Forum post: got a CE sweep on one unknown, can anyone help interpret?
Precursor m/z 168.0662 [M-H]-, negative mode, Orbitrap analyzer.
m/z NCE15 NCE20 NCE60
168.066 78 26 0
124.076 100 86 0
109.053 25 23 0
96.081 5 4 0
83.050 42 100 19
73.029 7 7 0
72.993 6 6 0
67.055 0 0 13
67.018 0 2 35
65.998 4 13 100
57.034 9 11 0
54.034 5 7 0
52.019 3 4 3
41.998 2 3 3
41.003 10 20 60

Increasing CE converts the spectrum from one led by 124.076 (C7H10NO-) to one led by 65.998 (C3NO-).
- Which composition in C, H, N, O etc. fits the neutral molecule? C8H11NO3
- Compound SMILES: Cc1noc(C(C)C)c1C(=O)O
